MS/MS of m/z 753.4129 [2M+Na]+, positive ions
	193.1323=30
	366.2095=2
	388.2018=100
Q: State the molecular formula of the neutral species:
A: C19H28FN3O3
Q: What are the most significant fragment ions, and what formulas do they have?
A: 193.1323 C9H18N2NaO+
Q: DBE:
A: 7
Q: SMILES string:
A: COc1ccc(C(C)NC(=O)N2CCCC2CN2CCOCC2)cc1F
Q: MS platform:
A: Bruker timsTOF Pro 2
Q: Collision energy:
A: stepped 20/40/60 eV
